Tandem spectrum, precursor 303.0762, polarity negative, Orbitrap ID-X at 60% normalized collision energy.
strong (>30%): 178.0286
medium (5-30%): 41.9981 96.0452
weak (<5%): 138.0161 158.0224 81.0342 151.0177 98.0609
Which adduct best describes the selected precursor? [M-H]-. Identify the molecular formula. C13H12F4N2O2. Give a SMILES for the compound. O=C1CCCC(C(=O)Nc2ccc(F)c(C(F)(F)F)c2)N1.
